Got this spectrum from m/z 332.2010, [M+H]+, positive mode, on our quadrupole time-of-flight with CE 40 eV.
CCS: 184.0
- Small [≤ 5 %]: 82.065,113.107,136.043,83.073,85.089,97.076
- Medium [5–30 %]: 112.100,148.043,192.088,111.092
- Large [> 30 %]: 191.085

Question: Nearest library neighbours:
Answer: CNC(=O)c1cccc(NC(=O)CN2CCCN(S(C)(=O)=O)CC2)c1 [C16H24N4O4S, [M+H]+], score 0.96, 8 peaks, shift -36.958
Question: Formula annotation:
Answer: C15H29N3O3S
Question: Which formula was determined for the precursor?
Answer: C15H30N3O3S+
Question: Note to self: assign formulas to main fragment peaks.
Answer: 148.043 C5H10NO2S+; 112.100 C6H12N2+; 111.092 C6H11N2+; 82.065 C5H8N+
Question: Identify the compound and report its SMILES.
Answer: CC1CCCCC1NC(=O)CN1CCCN(S(C)(=O)=O)CC1
